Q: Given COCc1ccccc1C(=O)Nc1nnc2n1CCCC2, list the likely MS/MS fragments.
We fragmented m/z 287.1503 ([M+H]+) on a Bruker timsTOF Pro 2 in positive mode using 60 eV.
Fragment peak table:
strong (>30%): 91.0548 [C7H7+]
medium (5-30%): 149.0602 [C9H9O2+] 132.0450 [C8H6NO+] 119.0496 [C8H7O+] 65.0390
weak (<5%): 118.0418 [C6H4N3+] 116.0501 [C8H6N+] 90.0469 [C7H6+]
